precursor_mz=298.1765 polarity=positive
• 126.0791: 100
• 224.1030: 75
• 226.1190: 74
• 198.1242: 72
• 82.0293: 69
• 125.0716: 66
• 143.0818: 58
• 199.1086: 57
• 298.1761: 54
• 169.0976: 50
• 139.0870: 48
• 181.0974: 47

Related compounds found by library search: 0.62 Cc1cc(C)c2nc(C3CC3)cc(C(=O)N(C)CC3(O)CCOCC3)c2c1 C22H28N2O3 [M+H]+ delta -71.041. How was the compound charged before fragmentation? [M+H]+. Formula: C14H23N3O4. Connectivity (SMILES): CC(C)c1nnc(COC2CN(C(=O)C(O)C(C)C)C2)o1. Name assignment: (2R)-2-hydroxy-3-methyl-1-(3-{[5-(propan-2-yl)-1,3,4-oxadiazol-2-yl]methoxy}azetidin-1-yl)butan-1-one. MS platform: Bruker timsTOF Pro 2. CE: 40 eV. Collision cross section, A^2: 170.1.
